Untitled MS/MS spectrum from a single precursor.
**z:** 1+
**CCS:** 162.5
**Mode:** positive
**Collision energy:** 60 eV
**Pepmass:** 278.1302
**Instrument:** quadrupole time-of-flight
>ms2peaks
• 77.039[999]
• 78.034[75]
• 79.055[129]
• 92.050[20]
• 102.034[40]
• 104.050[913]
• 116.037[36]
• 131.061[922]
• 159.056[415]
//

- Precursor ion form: [M+H]+
- Formula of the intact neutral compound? C14H16FN3O2
- Suggested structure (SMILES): Cc1ccn2cc(C(=O)N3CC(F)CC3CO)nc2c1
